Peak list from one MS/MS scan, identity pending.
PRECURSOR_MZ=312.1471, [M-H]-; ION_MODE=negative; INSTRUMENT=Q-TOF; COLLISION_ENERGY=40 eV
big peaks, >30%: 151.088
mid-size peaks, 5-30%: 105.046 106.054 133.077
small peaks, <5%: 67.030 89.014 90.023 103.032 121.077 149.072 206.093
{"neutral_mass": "313.1539", "formula": "C16H19N5O2", "name": "5-cyano-1-methyl-N-{[(2R,3S)-2-(1H-pyrazol-4-yl)oxan-3-yl]methyl}-1H-pyrrole-2-carboxamide", "smiles": "Cn1c(C#N)ccc1C(=O)NCC1CCCOC1c1cn[nH]c1"}
